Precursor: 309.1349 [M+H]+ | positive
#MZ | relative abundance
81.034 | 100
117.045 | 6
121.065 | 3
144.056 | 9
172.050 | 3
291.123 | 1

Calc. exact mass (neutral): 308.1273
Which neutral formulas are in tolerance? C17H16N4O2 (+1.0 ppm), C15H21N2O3P (-4.4 ppm), C12H22FN2O4P (-8.1 ppm); 36 CHNOPSFCl formulas within 10 ppm
Which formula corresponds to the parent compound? C17H16N4O2
What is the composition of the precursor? C17H17N4O2+
Major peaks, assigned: 144.056 C8H6N3+, 121.065 C8H9O+, 81.034 C5H5O+
In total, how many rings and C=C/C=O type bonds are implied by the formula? 12
Molecular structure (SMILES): O=C(c1cccc(-n2cccn2)n1)N(Cc1ccco1)C1CC1
Instrument: Bruker timsTOF Pro 2
Which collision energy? 20/40/60 eV combined
CCS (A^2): 170.6
